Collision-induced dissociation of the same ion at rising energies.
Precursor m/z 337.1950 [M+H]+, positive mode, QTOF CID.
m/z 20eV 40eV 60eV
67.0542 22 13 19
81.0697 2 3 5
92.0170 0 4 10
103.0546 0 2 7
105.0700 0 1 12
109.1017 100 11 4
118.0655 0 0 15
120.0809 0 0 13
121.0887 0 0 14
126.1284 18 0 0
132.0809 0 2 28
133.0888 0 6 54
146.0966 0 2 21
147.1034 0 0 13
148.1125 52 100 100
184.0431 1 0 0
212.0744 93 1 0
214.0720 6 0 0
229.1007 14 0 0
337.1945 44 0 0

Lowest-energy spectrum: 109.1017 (C8H13+) on top. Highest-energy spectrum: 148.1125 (C10H14N+) on top.
Fragments: 229.1007 C10H17N2O2S+, 212.0744 C10H14NO2S+, 148.1125 C10H14N+, 147.1034 C10H13N+, 146.0966 C10H12N+, 133.0888 C9H11N+, 132.0809 C9H10N+, 126.1284 C8H16N+
Formula: C18H28N2O2S
Smiles: N(C(C)c1ccc(S(=O)(=O)N(C)C)cc1)C1CCC12CCCC2
